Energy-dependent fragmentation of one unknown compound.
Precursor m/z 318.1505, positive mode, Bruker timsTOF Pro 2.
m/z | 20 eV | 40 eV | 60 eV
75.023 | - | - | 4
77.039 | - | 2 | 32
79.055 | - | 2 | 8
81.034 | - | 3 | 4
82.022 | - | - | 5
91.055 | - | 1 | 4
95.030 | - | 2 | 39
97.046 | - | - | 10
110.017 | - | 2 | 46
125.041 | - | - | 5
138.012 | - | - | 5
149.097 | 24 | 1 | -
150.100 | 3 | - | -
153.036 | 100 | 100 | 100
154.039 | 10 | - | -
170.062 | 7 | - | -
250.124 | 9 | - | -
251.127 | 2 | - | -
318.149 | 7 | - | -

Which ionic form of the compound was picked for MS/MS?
[M+H]+
Major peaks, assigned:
153.036 C8H6FO2+; 110.017 C6H3FO+; 95.030 C6H4F+; 77.039 C6H5+
So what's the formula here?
C18H20FNO3
Any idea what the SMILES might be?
COc1ccc(C(=O)N2CCCCCC2c2ccco2)c(F)c1
